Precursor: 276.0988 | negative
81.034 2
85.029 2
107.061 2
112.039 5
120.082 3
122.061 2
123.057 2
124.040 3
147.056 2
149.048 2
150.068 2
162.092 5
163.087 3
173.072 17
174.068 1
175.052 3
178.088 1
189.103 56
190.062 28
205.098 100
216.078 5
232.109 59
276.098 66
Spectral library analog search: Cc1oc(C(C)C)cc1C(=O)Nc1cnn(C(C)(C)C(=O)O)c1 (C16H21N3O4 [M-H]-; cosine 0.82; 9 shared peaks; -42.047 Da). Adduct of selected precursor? [M-H]-. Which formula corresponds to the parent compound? C13H15N3O4. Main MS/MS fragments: 232.109 C12H14N3O2-; 190.062 C9H8N3O2-; 112.039 C5H6NO2-. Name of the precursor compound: 2-methyl-2-[4-(5-methylfuran-3-amido)-1H-pyrazol-1-yl]propanoic acid. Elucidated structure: Cc1cc(C(=O)Nc2cnn(C(C)(C)C(=O)O)c2)co1. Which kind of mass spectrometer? Bruker timsTOF Pro 2. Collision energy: 20 eV. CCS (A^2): 176.1.
